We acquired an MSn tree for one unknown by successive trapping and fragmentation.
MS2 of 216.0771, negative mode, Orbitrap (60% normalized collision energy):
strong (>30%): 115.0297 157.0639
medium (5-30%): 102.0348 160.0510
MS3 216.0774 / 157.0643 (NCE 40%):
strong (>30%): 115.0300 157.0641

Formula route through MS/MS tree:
C11H10N3O2-, minus C2H3O2 gives C9H7N3-
ADDUCT	[M-H]-
FORMULA	C11H11N3O2
SMILES	C(=O)(O)c1ccc(-c2nnc(C)n2C)cc1
NAME	4-(dimethyl-4H-1,2,4-triazol-3-yl)benzoic acid
